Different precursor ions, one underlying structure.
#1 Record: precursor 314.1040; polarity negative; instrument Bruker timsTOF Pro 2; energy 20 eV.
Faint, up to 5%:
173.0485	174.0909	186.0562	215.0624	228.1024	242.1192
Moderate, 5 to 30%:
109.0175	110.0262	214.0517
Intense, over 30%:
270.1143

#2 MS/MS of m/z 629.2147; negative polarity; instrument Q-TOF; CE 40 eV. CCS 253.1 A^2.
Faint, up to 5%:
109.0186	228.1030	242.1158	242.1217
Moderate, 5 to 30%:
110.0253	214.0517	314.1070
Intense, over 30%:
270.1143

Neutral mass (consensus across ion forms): 315.1113 from 314.1040 as [M-H]-; 315.1110 from 629.2147 as [2M-H]-
From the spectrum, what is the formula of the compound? C17H17NO5. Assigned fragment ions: from the [M-H]- precursor, 270.1143 C16H16NO3-, 228.1024 C14H14NO2-, 214.0517 C12H8NO3-, 110.0262 C5H4NO2-, 109.0175 C5H3NO2-. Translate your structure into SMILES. c1cc(C(=O)O)oc1C(=O)NC1CC(C)(C)Oc2ccccc21. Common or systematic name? 5-[(2,2-dimethyl-3,4-dihydro-2H-1-benzopyran-4-yl)carbamoyl]furan-2-carboxylic acid.
